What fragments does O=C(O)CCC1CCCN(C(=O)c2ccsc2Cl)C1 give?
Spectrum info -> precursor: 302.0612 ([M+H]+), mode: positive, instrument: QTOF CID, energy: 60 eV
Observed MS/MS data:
ABUNDANT, over 30%: 116.957 [C4H2ClS+] 144.951 [C5H2ClOS+]. LESS ABUNDANT, 5 to 30%: 72.985 81.988 [C4H2S+].
